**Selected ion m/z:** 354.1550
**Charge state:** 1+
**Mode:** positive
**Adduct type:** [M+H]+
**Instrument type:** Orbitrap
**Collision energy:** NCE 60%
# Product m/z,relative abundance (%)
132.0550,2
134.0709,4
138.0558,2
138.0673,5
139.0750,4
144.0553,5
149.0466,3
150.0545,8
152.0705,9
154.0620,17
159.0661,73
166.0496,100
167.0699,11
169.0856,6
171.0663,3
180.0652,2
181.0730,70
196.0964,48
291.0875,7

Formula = C18H19N5O3
Precursor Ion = C18H20N5O3+
Fragments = 291.0875 C16H11N4O2+, 167.0699 C9H11O3+, 159.0661 C8H7N4+
Smiles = COc1cc(OC)c(C2N=C(N)Nc3nc4ccccc4n32)cc1OC
